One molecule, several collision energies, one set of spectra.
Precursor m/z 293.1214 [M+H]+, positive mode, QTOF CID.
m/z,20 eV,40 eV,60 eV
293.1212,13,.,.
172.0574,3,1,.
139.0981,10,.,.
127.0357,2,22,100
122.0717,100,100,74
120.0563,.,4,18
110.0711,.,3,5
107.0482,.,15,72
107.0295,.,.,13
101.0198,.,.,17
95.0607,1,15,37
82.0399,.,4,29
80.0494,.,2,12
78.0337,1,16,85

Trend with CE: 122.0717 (C6H8N3+) dominant early, 127.0357 (C7H5F2+) dominant late.
{"fragments": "127.0357 C7H5F2+, 122.0717 C6H8N3+, 107.0295 C7H4F+, 82.0399 C3H4N3+, 80.0494 C5H6N+, 78.0337 C5H4N+", "formula": "C14H14F2N4O", "smiles": "O=C(Cc1cccc(F)c1F)NC1(c2nnc[nH]2)CCC1"}
